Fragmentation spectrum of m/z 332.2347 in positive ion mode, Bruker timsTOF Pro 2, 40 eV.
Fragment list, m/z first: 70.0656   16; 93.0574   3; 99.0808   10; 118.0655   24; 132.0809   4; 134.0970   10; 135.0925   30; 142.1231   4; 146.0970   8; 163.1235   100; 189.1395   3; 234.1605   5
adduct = [M+H]+
formula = C19H29N3O2
smiles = CC(NC(=O)CC(C)(C)C)C(=O)N1CCC(Nc2ccccc2)C1
name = 3,3-dimethyl-N-{1-oxo-1-[3-(phenylamino)pyrrolidin-1-yl]propan-2-yl}butanamide
